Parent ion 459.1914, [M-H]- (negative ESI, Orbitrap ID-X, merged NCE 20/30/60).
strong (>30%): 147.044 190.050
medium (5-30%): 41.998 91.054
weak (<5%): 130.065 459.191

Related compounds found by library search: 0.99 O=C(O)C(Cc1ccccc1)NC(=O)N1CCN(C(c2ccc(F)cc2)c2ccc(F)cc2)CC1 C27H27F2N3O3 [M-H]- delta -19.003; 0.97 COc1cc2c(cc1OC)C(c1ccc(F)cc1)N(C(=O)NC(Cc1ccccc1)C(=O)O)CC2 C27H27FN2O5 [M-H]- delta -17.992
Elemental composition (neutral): C27H28N2O5
Formula, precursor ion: C27H27N2O5-
Peak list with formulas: 190.050 C10H8NO3-, 147.044 C9H7O2-, 41.998 CNO-
Diagnostic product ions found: 41.998 = cyanate
Which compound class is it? Organic acids and derivatives > Carboxylic acids and derivatives
SMILES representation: COc1cc2c(cc1OC)C(c1ccccc1)N(C(=O)NC(Cc1ccccc1)C(=O)O)CC2
